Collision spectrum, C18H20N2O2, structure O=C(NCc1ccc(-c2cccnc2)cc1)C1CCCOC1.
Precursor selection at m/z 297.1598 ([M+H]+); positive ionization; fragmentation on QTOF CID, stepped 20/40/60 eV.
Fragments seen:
154.0661: 29 = C11H8N+,
155.0736: 27 = C11H9N+,
156.0815: 24 = C11H10N+,
167.0738: 95 = C12H9N+,
168.0818: 632 = C12H10N+,
169.0891: 373 = C12H11N+,
183.0925: 82 = C12H11N2+,
185.1083: 20 = C12H13N2+,
297.1618: 1000 = C18H21N2O2+
CCS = 185.4
